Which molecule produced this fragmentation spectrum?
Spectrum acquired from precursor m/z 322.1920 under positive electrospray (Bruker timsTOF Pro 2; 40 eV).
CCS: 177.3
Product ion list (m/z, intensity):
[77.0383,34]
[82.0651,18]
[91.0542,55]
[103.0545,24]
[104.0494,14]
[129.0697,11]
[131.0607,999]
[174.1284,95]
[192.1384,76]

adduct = [M+H]+
formula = C20H23N3O
smiles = OCC1(c2ccccc2)CCCN(Cc2ccc3cn[nH]c3c2)C1
name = {1-[(1H-indazol-6-yl)methyl]-3-phenylpiperidin-3-yl}methanol
